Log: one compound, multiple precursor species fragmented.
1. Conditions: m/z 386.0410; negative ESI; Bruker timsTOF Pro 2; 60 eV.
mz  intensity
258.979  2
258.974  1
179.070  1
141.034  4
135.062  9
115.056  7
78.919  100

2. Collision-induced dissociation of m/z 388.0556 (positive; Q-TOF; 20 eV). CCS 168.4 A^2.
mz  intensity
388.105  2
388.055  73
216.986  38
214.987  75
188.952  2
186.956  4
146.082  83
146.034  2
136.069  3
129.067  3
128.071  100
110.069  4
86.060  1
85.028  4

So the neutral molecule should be 387.0483 from 386.0410 as [M-H]-; 387.0483 from 388.0556 as [M+H]+.
Formula	C16H19BrFNO4
Fragments	from the [M+H]+ precursor, 214.987 C9H9BrF+, 186.956 C7H5BrF+, 146.082 C6H12NO3+, 128.071 C6H10NO2+, 85.028 C4H5O2+
Smiles	C1C(CC(=O)O)OCCN1C(=O)C(C)Cc1ccc(F)c(Br)c1
